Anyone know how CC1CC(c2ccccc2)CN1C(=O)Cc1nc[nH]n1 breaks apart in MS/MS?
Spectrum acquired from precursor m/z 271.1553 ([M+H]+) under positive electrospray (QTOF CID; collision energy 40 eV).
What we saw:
m/z 82.041 (I 1000) "C3H4N3+"; m/z 91.055 (I 532) "C7H7+"; m/z 103.055 (I 96) "C8H7+"; m/z 105.071 (I 134) "C8H9+"; m/z 110.036 (I 593) "C4H4N3O+"; m/z 115.055 (I 55) "C9H7+"; m/z 117.070 (I 328) "C9H9+"; m/z 120.081 (I 361) "C8H10N+"
m/z 128.062 (I 36) "C10H8+"; m/z 129.070 (I 27) "C10H9+"; m/z 130.078 (I 113) "C10H10+"; m/z 143.086 (I 63) "C11H11+"; m/z 145.102 (I 386) "C11H13+"; m/z 162.128 (I 257) "C11H16N+"
CCS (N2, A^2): 167.4
